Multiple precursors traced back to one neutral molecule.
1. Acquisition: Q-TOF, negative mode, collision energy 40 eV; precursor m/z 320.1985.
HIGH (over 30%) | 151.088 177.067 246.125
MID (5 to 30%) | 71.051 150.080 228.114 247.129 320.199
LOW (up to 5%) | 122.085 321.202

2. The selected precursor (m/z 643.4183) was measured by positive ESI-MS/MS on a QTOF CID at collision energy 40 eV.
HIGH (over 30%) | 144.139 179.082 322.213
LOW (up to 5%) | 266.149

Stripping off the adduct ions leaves 321.2058 from 320.1985 as [M-H]-; 321.2055 from 643.4183 as [2M+H]+.
{"formula": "C17H27N3O3", "fragments": "from the [M-H]- precursor, 246.125 C13H16N3O2-; 228.114 C13H14N3O-; 177.067 C9H9N2O2-; 151.088 C8H11N2O-; 150.080 C8H10N2O-", "smiles": "Cc1nc(C(C)C)[nH]c(=O)c1C(=O)N1CCC(OCC(C)C)C1", "name": "6-methyl-5-[3-(2-methylpropoxy)pyrrolidine-1-carbonyl]-2-(propan-2-yl)-3,4-dihydropyrimidin-4-one"}
